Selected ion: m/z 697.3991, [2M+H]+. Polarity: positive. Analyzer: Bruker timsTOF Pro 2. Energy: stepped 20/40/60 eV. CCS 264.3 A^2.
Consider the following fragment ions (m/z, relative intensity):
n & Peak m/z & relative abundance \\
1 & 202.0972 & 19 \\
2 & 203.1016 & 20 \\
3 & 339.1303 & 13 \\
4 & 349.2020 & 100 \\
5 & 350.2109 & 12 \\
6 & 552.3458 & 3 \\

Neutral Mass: 348.1950
Formula: C21H24N4O
Smiles: CCc1ccc(C2CNCCN2C(=O)c2nc(C)n3ccccc23)cc1
